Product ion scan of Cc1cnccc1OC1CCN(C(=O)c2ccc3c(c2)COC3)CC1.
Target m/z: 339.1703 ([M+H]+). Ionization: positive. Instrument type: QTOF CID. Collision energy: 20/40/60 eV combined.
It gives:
mz         I(rel)
=====================
91.0546    38
110.0606   53
119.0497   46
146.0602   5
147.0447   100
230.1182   52
256.0976   7
339.1706   7
